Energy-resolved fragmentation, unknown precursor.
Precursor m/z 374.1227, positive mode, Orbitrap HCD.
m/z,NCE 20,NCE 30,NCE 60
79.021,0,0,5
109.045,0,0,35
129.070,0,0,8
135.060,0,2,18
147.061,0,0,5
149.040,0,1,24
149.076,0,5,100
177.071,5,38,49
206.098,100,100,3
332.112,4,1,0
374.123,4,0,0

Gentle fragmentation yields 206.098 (C12H13FNO+) as the main ion, while stronger fragmentation makes 149.076 (C10H10F+) the main ion.
Adduct	[M+H]+
Fragments	206.098 C12H13FNO+; 177.071 C11H10FO+; 149.076 C10H10F+; 149.040 C9H6FO+; 135.060 C9H8F+; 109.045 C7H6F+
Formula	C20H20FNO3S
Class	Organoheterocyclic compounds / Thienopyridines
Smiles	CC(=O)Oc1cc2c(s1)CCN(C(C(=O)C1CC1)c1ccccc1F)C2
Name	Prasugrel
